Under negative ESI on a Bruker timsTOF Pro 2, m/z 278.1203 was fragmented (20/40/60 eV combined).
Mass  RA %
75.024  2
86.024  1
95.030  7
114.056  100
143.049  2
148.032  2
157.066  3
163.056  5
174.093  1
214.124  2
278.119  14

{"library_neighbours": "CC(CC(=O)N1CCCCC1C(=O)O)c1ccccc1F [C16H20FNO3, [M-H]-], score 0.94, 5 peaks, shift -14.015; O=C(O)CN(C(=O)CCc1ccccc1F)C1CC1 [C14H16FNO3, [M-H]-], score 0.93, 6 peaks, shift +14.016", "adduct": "[M-H]-", "formula": "C15H18FNO3", "smiles": "Fc1ccccc1C(C)CC(=O)N(CC(=O)O)C1CC1", "name": "2-[N-cyclopropyl-3-(2-fluorophenyl)butanamido]acetic acid"}
